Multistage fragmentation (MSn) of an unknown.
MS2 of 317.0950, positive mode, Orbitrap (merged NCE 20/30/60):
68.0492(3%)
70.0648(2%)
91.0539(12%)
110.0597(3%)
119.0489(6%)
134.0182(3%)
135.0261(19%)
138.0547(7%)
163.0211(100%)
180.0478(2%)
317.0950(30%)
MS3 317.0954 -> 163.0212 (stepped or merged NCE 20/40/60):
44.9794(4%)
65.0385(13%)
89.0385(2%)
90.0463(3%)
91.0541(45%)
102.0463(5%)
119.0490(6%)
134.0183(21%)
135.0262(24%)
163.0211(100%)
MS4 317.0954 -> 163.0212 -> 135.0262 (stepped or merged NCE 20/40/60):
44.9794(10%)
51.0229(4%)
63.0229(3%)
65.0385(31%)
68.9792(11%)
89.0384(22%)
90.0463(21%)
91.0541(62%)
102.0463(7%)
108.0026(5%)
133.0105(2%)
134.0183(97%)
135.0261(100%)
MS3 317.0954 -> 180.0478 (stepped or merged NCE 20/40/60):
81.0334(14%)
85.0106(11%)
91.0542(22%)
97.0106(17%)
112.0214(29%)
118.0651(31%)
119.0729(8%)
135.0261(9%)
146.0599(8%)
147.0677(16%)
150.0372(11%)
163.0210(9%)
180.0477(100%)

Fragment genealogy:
C16H17N2O3S+ -(C7H10N2O2)-> C9H7OS+ -(CO)-> C8H7S+
C16H17N2O3S+ -(C7H7NO2)-> C9H10NOS+
Adduct: [M+H]+
Formula: C16H16N2O3S
Smiles: Cc1noc(C)c1CC(=O)NCc1cc(-c2ccco2)cs1
